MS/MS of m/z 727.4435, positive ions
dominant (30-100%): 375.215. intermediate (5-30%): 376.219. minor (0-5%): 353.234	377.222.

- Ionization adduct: [2M+Na]+
- Which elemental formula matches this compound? C21H28N4O
- Precursor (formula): C42H56N8NaO2+
- Fragment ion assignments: 375.215 C21H28N4NaO+
- Instrument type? Bruker timsTOF Pro 2
- Which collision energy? 40 eV
- CCS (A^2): 267.0
